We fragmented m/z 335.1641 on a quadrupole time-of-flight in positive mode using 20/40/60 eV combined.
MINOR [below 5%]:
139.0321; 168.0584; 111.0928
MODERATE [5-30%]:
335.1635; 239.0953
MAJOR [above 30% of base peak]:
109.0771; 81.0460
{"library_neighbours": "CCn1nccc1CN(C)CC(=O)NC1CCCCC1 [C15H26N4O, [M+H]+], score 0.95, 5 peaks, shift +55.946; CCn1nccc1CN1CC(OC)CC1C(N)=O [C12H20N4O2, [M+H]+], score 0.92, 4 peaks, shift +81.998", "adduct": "[M+H]+", "formula": "C17H23ClN4O", "fragments": "239.0953 C12H16ClN2O+; 109.0771 C6H9N2+; 81.0460 C4H5N2+", "groups": "amide; tertiary amine; benzene ring; pyrazole; aryl chloride", "smiles": "C(C(=O)NCCc1ccc(Cl)cc1)N(C)Cc1ccnn1CC"}
